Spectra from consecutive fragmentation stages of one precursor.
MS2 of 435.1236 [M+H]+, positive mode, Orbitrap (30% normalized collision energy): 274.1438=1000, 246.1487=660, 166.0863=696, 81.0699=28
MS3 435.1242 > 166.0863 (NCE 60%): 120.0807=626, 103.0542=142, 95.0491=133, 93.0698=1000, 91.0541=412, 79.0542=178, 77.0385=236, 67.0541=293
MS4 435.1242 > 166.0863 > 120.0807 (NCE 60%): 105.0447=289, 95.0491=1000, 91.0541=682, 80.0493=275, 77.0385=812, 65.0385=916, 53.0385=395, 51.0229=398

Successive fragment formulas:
C22H25Cl2N2O3+ -(C13H13Cl2NO)-> C9H12NO2+ -(CH2O2)-> C8H10N+
Question: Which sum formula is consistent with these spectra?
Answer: C22H24Cl2N2O3
Question: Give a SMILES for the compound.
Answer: O=C(Nc1ccc(Cl)c(Cl)c1)C1CCC(N2C(=O)C3C4CCC(C4)C3C2=O)CC1
